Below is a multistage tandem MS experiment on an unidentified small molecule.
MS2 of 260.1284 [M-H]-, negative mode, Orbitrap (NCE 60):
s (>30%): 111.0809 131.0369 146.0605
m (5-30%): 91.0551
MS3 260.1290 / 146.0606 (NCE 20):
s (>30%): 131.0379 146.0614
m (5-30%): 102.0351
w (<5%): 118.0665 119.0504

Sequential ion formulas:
C15H18NO3-, minus C6H10O2 gives C9H8NO-
Q: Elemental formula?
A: C15H19NO3
Q: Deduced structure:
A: CN(CC(=O)O)C(=O)C1(c2ccccc2)CCCC1
Q: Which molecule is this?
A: 2-[N-methyl-1-(1-phenylcyclopentyl)formamido]acetic acid
